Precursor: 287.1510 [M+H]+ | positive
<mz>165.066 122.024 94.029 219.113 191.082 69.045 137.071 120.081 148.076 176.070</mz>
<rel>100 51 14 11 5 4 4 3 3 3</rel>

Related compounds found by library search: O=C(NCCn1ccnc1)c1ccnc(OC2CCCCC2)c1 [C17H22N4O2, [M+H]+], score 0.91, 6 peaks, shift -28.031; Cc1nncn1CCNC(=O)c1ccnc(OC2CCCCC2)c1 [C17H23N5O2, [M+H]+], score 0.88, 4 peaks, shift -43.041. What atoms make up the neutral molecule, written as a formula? C15H18N4O2. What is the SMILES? O=C(NCCn1ccnc1)c1ccnc(OC2CCC2)c1. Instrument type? Bruker timsTOF Pro 2. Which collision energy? 40 eV. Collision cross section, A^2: 178.5.
